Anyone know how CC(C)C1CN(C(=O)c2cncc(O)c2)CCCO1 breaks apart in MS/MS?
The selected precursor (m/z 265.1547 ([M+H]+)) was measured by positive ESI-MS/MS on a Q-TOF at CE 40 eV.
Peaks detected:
#m/e	height
94.0297	3
95.0375	4
96.0453	25
114.0924	10
122.0249	2
124.0403	100
140.1079	2
142.1235	8
151.0508	4
265.1556	4
